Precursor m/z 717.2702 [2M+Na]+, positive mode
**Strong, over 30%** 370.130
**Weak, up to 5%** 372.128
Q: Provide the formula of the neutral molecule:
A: C18H22ClN3O2
Q: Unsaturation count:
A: 9
Q: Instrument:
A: Bruker timsTOF Pro 2
Q: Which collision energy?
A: 40 eV
Q: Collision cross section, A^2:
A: 276.2
